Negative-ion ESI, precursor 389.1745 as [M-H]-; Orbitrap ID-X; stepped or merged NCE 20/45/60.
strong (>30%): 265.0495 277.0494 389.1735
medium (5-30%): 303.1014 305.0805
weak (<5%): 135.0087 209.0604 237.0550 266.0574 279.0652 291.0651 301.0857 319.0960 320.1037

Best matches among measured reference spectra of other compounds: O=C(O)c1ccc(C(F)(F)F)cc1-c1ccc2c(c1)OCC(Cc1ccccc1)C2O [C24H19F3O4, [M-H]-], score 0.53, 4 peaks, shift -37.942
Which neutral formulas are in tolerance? C13H26F4N6OS (-1.8 ppm), C25H26O4 (-3.4 ppm), C14H32Cl2N4O4 (+4.4 ppm); 51 CHNOPSFCl formulas within 5 ppm
What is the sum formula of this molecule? C25H26O4
Assign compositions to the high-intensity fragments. 305.0805 C19H13O4-; 303.1014 C20H15O3-; 301.0857 C20H13O3-; 291.0651 C18H11O4-; 265.0495 C16H9O4-
Which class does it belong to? Isoflav-2-enes
What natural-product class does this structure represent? Shikimates and Phenylpropanoids > Isoflavonoids
Please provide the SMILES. C(CCC(C)=CCc1cc(-c2coc3cc(O)ccc3c2=O)ccc1O)=C(C)C
Identify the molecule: Corylifol A
Known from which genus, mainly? Cullen
